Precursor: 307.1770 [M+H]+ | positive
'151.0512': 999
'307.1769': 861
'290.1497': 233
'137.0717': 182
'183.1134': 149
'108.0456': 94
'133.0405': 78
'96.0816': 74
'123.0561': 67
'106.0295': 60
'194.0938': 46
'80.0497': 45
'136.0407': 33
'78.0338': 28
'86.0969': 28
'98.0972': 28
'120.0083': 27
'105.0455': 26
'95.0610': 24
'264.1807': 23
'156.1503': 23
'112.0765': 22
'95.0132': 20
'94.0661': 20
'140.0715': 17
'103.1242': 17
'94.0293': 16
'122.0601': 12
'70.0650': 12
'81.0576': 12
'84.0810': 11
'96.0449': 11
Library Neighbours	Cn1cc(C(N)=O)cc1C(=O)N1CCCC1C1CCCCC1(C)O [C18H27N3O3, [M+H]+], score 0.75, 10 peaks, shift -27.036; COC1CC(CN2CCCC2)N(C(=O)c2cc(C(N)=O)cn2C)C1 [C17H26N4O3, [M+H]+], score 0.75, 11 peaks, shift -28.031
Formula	C15H22N4O3
Smiles	CN1CCC2OCCN(C(=O)c3cc(C(N)=O)cn3C)C2C1
Instrument	Bruker timsTOF Pro 2
Collision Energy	stepped 20/40/60 eV
Ccs	175.7
